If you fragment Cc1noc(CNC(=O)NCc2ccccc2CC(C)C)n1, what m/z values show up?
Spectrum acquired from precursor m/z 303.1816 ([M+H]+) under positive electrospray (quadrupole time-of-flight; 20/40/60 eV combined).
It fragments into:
77.0399:58[C6H5+] 79.0553:53[C6H7+] 85.0406:118[C3H5N2O+] 103.0553:52[C8H7+] 105.0708:999[C8H9+] 114.0669:221[C4H8N3O+] 119.0862:59[C9H11+] 147.1178:175[C11H15+]
CCS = 255.3
